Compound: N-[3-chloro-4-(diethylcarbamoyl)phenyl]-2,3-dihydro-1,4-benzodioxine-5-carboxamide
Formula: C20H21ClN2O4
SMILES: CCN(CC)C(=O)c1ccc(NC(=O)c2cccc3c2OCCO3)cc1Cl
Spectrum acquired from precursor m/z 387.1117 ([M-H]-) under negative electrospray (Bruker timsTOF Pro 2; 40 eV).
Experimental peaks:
#m/z int
135.045 100
387.112 29
315.092 16
251.059 15
151.991 10
91.020 8
92.028 8
225.079 7
107.014 6
79.020 5
109.029 3
223.031 3
Ion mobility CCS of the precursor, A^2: 201.7
